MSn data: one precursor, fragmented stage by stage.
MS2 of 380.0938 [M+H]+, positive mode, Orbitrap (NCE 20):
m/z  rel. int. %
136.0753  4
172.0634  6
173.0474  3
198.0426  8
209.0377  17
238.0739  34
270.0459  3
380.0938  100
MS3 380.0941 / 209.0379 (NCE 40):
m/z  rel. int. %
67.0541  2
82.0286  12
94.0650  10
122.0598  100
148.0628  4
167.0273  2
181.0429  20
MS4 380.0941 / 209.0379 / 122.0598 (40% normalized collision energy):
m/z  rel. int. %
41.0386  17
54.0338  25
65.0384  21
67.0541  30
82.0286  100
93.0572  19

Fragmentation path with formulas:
C16H19ClN5O2S+, minus C7H10ClN3 gives C9H9N2O2S+, minus C2HNOS gives C7H8NO+
Question: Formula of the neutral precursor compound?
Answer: C16H18ClN5O2S
Question: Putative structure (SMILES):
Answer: C1Sc2ncc(C)c(=O)n2C1CC(=O)N1CC(Cn2cc(Cl)cn2)C1
